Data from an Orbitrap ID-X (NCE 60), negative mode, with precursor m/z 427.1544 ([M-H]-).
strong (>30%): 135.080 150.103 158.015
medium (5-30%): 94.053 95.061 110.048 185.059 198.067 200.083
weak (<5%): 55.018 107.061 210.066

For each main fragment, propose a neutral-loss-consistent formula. 135.080 C7H9N3-; 95.061 C5H7N2-; 94.053 C5H6N2-. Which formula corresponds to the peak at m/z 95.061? C5H7N2-. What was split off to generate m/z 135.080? C13H14N3O3S. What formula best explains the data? C20H24N6O3S. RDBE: 12. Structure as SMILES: COc1ccccc1-c1ccc(N2CC(N(C)S(=O)(=O)c3c(C)n[nH]c3C)C2)nn1.
